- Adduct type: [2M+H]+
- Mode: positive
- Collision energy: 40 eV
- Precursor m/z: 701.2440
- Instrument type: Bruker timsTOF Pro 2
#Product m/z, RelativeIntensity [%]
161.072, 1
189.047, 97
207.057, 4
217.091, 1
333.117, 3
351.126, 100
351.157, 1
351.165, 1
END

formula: C19H15FN4O2
smiles: O=C1CCc2ccc(NC(=O)c3ccn(-c4ccccc4F)n3)cc2N1
